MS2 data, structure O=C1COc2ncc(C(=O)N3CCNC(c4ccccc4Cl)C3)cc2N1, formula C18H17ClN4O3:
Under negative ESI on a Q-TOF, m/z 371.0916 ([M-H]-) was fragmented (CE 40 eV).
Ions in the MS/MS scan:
**Medium, 5-30%** 121.0393 / 176.0466 / 341.0800 / 371.0915
**Strong, above 30% of base peak** 343.0969
Ion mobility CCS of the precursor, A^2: 192.7
